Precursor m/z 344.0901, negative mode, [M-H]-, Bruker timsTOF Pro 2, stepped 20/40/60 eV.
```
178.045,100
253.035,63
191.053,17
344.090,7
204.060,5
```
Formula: C17H19N3OS2
Rdbe: 10
Smiles: Cc1nc(NCCS(=O)Cc2ccccc2)c2c(C)csc2n1
